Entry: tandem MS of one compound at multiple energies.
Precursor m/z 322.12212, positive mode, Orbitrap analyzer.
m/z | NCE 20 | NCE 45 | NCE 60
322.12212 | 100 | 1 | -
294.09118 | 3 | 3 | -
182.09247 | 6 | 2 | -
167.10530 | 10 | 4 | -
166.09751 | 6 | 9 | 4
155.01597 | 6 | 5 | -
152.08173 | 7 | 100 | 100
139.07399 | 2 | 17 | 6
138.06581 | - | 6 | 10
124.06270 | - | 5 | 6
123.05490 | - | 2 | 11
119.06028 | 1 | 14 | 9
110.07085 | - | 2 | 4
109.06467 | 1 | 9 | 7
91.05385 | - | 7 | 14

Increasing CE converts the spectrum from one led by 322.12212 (C15H20N3O3S+) to one led by 152.08173 (C7H10N3O+).
Ion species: [M+H]+
What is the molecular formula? C15H19N3O3S
Top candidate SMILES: O=S(=O)(c1ccc(C)cc1)N(CC)c1nc(C)cc(OC)n1
